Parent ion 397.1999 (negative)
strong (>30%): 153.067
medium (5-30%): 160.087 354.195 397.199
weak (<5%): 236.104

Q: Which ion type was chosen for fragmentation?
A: [M-H]-
Q: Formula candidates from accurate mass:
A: C15H29F3N6OS (-1.0 ppm), C20H26N6O3 (+1.4 ppm), C20H26F4N4 (-5.5 ppm), C17H36Cl2N4S (+8.5 ppm); 79 CHNOPSFCl formulas within 10 ppm
Q: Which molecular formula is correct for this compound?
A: C20H26N6O3
Q: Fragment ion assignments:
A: 354.195 C19H24N5O2-; 160.087 C9H10N3-; 153.067 C7H9N2O2-
Q: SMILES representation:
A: CC(C)n1ncc2cc(C(=O)NCCCN3C(=O)NC4(CCCC4)C3=O)cnc21
Q: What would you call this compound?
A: N-(3-{2,4-dioxo-1,3-diazaspiro[4.4]nonan-3-yl}propyl)-1-(propan-2-yl)-1H-pyrazolo[3,4-b]pyridine-5-carboxamide
Q: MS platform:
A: Bruker timsTOF Pro 2
Q: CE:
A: 40 eV
Q: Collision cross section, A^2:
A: 203.9
